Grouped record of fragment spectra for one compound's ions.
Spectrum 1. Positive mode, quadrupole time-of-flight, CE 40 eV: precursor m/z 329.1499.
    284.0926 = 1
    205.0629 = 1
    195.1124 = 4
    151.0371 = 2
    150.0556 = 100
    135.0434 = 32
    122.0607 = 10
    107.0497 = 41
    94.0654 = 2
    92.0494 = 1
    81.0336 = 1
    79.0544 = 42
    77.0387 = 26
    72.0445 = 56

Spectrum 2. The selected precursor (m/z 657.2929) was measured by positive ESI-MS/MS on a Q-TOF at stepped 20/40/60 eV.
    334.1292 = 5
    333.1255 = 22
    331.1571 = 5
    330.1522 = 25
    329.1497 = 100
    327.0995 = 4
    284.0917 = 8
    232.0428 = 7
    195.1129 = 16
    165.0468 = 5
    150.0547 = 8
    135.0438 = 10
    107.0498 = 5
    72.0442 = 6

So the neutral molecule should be 328.1426 from 329.1499 as [M+H]+, 328.1428 from 657.2929 as [2M+H]+.
{"formula": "C18H20N2O4", "fragments": "from the [M+H]+ precursor, 150.0556 C8H8NO2+, 135.0434 C8H7O2+, 107.0497 C7H7O+, 79.0544 C6H7+, 72.0445 C3H6NO+", "smiles": "COc1cc(C(=O)N(C)C)ccc1NC(=O)C1CC1c1ccco1"}
